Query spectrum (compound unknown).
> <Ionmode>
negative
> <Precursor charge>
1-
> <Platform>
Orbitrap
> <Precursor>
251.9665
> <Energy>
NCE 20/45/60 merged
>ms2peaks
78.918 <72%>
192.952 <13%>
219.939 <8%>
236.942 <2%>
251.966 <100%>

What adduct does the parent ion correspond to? [M-H]-. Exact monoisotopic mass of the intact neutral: 252.9738. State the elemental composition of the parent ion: C10H7BrNO2-. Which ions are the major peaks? 219.939 C9H3BrNO-; 192.952 C8H4BrN-; 78.918 Br-. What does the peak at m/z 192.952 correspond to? C8H4BrN-. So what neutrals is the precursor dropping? CH4O (methanol) to 219.939. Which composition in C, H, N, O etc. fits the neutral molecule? C10H8BrNO2. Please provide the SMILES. COC(=O)c1c[nH]c2cc(Br)ccc12. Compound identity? Methyl 6-bromo-1H-indole-3-carboxylate. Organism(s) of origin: Iotrochota purpurea.
